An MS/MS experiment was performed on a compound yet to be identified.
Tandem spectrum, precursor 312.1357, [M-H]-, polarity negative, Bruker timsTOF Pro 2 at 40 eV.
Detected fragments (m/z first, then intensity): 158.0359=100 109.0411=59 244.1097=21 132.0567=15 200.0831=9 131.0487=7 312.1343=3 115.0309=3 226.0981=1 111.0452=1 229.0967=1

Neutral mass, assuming [M-H]-: 312.1357 + 1.0073 = 313.1430 Da.
35 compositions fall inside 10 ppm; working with C17H19N3O3 (+1.1 ppm; RDBE 10).
Sub-formulas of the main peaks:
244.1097 C13H14N3O2-, loss of C4H4O
200.0831 C11H10N3O-, loss of C6H8O2
158.0359 C8H4N3O-, loss of C9H14O2
132.0567 C7H6N3-, loss of C10H12O3
109.0411 C5H5N2O-, loss of C12H13NO2
Fragmentation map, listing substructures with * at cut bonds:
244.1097 *C(*)C(=O)Nc1cccc(-c2noc(C3CC3)n2)c1
200.0831 *Nc1cccc(-c2noc(C3CC3)n2)c1
158.0359 *Nc1cccc(-c2noc(*)n2)c1
109.0411 *c1noc(C2CC2)n1
The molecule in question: N-[3-(5-cyclopropyl-1,2,4-oxadiazol-3-yl)phenyl]oxane-4-carboxamide (C17H19N3O3), SMILES O=C(Nc1cccc(-c2noc(C3CC3)n2)c1)C1CCOCC1.
Similar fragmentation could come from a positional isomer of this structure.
